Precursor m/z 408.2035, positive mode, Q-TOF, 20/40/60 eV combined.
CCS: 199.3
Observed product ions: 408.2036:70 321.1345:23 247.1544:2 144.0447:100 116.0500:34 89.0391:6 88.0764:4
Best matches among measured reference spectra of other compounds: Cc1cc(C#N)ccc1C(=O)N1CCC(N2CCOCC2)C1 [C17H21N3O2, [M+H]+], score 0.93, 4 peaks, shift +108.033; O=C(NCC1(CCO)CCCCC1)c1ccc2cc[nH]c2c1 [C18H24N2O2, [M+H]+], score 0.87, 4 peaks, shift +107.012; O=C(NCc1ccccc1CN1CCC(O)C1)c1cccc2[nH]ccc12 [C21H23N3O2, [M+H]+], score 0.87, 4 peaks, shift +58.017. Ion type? [M+H]+. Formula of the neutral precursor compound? C22H25N5O3. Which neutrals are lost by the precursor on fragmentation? C4H9NO (morpholine) to 321.1345. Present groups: amide; nitrile; benzene ring; piperidine; morpholine; pyrazole. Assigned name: 3-methyl-4-{3-[4-(morpholine-4-carbonyl)-1H-pyrazol-3-yl]piperidine-1-carbonyl}benzonitrile. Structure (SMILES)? c1(C(=O)N2CCCC(c3n[nH]cc3C(=O)N3CCOCC3)C2)ccc(C#N)cc1C.
